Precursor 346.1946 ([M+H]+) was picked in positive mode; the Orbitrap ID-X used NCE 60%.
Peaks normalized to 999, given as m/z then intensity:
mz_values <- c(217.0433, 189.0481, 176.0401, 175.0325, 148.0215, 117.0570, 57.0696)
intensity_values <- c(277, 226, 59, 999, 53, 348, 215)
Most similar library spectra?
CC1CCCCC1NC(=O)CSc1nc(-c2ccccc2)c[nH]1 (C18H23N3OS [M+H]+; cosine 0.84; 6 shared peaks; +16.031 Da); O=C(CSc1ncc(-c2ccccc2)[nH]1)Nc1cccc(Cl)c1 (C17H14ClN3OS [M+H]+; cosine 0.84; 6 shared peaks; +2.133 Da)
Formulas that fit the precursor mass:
C19H27N3OS (-0.5 ppm), C13H26F3N3O4 (-0.6 ppm), C11H29ClFN7S (-1.3 ppm), C14H30F2NO4P (-2.1 ppm); 18 CHNOPSFCl formulas within 5 ppm
Formula:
C19H27N3OS
RDBE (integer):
8
Structural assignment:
CC(C)(C)CC(C)(C)NC(=O)CSc1ncc(-c2ccccc2)[nH]1
